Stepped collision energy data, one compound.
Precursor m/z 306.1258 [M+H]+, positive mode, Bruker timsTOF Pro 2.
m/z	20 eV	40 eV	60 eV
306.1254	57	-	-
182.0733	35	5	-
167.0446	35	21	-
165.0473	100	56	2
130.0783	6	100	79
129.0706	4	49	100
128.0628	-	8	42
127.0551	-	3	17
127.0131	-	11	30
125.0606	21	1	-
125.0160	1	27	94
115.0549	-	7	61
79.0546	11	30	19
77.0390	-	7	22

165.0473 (C10H10Cl+) is most intense at low collision energy but is overtaken by 129.0706 (C10H9+) at high collision energy.
FRAGMENTS	182.0733 C10H13ClN+; 165.0473 C10H10Cl+; 130.0783 C10H10+; 129.0706 C10H9+; 128.0628 C10H8+; 127.0551 C10H7+; 125.0606 C7H9O2+; 125.0160 C7H6Cl+
FORMULA	C17H20ClNO2
SMILES	O=C(NC(c1ccc(Cl)cc1)C1CC1)C1CC2CCC1O2
NAME	N-[(4-chlorophenyl)(cyclopropyl)methyl]-7-oxabicyclo[2.2.1]heptane-2-carboxamide
